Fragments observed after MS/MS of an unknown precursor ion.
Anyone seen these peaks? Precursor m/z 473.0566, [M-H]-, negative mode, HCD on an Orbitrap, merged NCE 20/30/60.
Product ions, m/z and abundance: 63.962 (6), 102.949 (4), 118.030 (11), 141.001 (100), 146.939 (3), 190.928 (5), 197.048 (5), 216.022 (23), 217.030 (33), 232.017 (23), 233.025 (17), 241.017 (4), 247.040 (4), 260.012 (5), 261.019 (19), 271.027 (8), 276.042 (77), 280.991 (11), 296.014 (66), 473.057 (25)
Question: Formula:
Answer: C22H19ClN2O6S
Question: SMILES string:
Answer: c1cccc(S(=O)(=O)N(CC(=O)Nc2ccc3c(c2)OCO3)c2cc(Cl)ccc2OC)c1
